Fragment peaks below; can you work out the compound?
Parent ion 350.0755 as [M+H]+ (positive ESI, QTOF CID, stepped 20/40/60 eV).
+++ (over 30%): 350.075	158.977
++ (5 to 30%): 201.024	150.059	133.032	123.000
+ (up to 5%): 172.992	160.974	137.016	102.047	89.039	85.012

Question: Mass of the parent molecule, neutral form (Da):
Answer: 349.0670
Question: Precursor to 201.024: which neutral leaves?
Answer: C5H11NO2S
Question: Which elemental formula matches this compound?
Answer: C15H21Cl2NO2S
Question: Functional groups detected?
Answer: secondary amine; benzene ring; aryl chloride
Question: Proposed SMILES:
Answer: CC(C)(CNC1CCCS(=O)(=O)C1)c1ccc(Cl)c(Cl)c1
